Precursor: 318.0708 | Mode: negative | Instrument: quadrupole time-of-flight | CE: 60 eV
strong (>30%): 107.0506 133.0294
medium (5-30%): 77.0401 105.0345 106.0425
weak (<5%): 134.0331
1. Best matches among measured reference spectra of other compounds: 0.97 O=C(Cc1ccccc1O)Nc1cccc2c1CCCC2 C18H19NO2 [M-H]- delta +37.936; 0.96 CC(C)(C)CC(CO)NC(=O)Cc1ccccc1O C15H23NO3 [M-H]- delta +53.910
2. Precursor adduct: [M-H]-
3. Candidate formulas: C10H15ClFN7S (-0.5 ppm), C17H15ClFNO2 (+1.7 ppm), C15H11F2N3O3 (+3.9 ppm); 64 CHNOPSFCl formulas within 10 ppm
4. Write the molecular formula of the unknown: C17H15ClFNO2
5. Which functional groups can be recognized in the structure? amide, phenol, benzene ring, aryl fluoride, aryl chloride
6. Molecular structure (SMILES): C(=O)(Cc1ccccc1O)NC1CC1c1c(F)cccc1Cl
